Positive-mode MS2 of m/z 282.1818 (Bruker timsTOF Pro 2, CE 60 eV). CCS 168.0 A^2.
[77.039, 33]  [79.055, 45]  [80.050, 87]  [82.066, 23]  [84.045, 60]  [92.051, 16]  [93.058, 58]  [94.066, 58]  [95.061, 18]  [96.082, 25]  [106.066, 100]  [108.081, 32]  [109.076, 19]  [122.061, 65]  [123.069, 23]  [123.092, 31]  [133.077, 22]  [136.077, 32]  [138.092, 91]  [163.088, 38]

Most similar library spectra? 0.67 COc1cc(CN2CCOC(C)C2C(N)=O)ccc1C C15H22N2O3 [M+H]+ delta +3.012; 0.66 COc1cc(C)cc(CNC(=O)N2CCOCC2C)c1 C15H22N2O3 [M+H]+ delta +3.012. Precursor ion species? [M+H]+. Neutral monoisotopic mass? 281.1739. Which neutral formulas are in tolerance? C11H24FN3O4 (-2.0 ppm), C14H23N3O3 (+2.1 ppm), C12H25F2N3S (+2.8 ppm), C13H28ClNO3 (-4.4 ppm); 11 CHNOPSFCl formulas within 10 ppm. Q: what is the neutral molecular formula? C14H23N3O3. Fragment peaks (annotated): 138.092 C8H12NO+, 122.061 C7H8NO+, 80.050 C5H6N+. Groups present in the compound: methoxy; tertiary amine; piperidine. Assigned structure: COC(CN1CCC(c2noc(C3CC3)n2)CC1)OC.
